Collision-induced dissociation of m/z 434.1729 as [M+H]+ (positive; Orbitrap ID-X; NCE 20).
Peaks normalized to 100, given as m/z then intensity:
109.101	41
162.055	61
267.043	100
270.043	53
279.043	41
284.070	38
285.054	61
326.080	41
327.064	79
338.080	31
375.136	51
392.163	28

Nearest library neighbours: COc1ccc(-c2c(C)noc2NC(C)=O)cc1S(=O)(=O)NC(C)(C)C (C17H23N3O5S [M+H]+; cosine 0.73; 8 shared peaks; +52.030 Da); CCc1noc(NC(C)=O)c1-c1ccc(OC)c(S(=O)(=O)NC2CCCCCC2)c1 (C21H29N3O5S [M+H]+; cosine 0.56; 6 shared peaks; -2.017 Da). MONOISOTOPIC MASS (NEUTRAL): 433.1671. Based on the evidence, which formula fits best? C21H27N3O5S. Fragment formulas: 375.136 C19H23N2O4S+; 326.080 C13H16N3O5S+; 279.043 C12H11N2O4S+; 267.043 C11H11N2O4S+; 109.101 C8H13+. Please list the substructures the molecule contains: amide, methoxy, sulfonamide, benzene ring. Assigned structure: COc1ccc(-c2c(C)noc2NC(C)=O)cc1S(=O)(=O)NCCC1=CCCCC1. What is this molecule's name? N-[4-(3-{[2-(CYCLOHEX-1-EN-1-YL)ETHYL]SULFAMOYL}-4-METHOXYPHENYL)-3-METHYL-1,2-OXAZOL-5-YL]ACETAMIDE.
